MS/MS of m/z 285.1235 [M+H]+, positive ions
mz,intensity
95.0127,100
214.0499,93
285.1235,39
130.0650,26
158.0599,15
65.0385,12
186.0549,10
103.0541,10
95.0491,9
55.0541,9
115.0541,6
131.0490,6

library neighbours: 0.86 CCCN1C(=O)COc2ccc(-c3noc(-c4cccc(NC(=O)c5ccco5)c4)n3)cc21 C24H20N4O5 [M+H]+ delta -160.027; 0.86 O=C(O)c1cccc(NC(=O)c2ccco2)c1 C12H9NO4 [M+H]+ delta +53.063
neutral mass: 284.1161
formula: C16H16N2O3
fragments: 214.0499 C12H8NO3+, 186.0549 C11H8NO2+, 158.0599 C10H8NO+, 130.0650 C9H8N+, 95.0127 C5H3O2+
neutral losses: C4H9N (pyrrolidine) to 214.0499
smiles: O=C(Nc1cccc(C(=O)N2CCCC2)c1)c1ccco1
instrument: Orbitrap ID-X, MSn scans merged into one pseudo-MS2
collision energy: stepped or merged NCE 20/30/40/60
